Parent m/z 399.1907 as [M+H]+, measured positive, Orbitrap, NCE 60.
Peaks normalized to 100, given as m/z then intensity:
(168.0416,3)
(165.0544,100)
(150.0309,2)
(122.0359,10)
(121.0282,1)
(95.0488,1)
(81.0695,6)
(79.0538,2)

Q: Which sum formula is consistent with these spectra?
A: C22H26N2O5
Q: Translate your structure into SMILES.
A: c1ccccc1NC(=O)OC1CCCC(NC(=O)c2cccc(OC)c2OC)C1
